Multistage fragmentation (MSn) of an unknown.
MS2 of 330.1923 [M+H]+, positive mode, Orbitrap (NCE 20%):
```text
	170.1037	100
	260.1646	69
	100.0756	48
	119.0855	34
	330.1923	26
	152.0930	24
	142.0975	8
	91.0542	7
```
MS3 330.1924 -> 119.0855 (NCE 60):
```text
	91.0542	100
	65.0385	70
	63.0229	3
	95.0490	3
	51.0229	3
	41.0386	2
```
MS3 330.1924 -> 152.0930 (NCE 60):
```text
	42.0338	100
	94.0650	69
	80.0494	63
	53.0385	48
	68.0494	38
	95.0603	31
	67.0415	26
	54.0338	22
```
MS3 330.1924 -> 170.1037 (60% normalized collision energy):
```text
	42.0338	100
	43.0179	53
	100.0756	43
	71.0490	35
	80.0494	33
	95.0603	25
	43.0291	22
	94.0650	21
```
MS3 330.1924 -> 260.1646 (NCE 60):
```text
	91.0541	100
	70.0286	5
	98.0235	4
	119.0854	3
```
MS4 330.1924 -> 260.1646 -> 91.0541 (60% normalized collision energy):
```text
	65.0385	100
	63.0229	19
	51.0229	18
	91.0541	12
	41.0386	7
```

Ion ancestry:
C17H24N5O2+ -(C8H13N5O2)-> C9H11+
C17H24N5O2+ -(C11H14O2)-> C6H10N5+
C17H24N5O2+ -(C11H12O)-> C6H12N5O+
C17H24N5O2+ -(CH2N4)-> C16H22NO2+ -(C9H15NO2)-> C7H7+
FORMULA: C17H23N5O2
SMILES: C1CN(C(=O)CC(CC)c2ccccc2)CCC1(O)c1nn[nH]n1
